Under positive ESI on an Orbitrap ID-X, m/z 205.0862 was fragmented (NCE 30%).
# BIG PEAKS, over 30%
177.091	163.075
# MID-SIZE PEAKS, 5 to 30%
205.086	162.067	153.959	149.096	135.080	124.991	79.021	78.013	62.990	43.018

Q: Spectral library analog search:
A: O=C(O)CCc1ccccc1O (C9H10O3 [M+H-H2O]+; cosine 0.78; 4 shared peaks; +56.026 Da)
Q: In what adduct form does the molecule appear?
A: [M+H-H2O]+
Q: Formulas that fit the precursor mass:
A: C12H14O4 (+1.3 ppm), C10H16F2OS (+2.2 ppm), C9H15FO5 (-3.9 ppm), C13H10N4 (-4.8 ppm)
Q: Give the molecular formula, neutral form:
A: C12H14O4
Q: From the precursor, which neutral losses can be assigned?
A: CO (carbon monoxide) to 177.091
Q: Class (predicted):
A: Azaphilones
Q: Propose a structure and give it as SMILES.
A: CC1=CC2=C(C)C(=O)C(C)(O)C(O)C2=CO1
